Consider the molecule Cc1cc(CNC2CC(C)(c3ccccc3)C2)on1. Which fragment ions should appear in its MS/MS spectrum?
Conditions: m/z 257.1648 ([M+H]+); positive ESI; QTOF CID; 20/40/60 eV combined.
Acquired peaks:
145.1018 ... 100 <C11H13+> / 130.0779 ... 16 <C10H10+> / 129.0701 ... 13 <C10H9+> / 128.0623 ... 11 <C10H8+> / 117.0702 ... 43 <C9H9+> / 115.0545 ... 32 <C9H7+> / 113.0713 ... 7 <C5H9N2O+> / 105.0703 ... 19 <C8H9+> / 103.0546 ... 7 <C8H7+> / 91.0547 ... 44 <C7H7+>
